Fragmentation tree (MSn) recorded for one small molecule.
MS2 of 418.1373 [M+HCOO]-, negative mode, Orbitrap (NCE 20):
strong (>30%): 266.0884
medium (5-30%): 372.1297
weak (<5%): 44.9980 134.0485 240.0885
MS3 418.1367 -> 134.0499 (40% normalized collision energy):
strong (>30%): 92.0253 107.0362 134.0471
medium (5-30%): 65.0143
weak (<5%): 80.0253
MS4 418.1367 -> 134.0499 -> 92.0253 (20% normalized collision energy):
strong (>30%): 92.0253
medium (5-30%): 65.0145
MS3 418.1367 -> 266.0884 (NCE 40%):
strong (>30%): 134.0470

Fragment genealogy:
C18H20N5O7- -(C8H8O3)-> C10H12N5O4-
Provide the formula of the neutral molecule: C17H19N5O5
Any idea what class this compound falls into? Nucleosides, nucleotides, and analogues > Purine nucleosides
Known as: N6-(4-Hydroxybenzyl)-adenosine
Structure, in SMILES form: OCC1OC(n2cnc3c(NCc4ccc(O)cc4)ncnc32)C(O)C1O
Taxonomic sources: Solanum lycopersicum, Gastrodia elata
